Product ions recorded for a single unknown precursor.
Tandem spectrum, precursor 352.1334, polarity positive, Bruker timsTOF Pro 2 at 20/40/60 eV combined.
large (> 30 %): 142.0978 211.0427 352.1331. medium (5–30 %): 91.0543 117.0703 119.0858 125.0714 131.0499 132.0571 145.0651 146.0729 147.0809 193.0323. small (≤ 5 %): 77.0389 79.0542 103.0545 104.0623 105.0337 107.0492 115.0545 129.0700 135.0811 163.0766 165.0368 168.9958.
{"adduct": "[M+H]+", "formula": "C16H21N3O4S", "smiles": "CC(C)Cc1nnc(NS(=O)(=O)c2cccc3c2OC(C)(C)C3)o1", "name": "2,2-dimethyl-N-[5-(2-methylpropyl)-1,3,4-oxadiazol-2-yl]-2,3-dihydro-1-benzofuran-7-sulfonamide"}
